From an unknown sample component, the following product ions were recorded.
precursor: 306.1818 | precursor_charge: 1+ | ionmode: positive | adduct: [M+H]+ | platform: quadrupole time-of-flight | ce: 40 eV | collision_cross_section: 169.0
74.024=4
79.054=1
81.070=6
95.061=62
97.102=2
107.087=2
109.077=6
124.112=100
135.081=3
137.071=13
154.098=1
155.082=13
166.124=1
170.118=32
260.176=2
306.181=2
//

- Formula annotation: C16H23N3O3
- Identify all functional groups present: carboxylic acid; amide; pyrrolidine; pyrazole
- Any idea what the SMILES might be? Cn1nccc1CCC(=O)N1C(C(=O)O)CC2CCCCC21
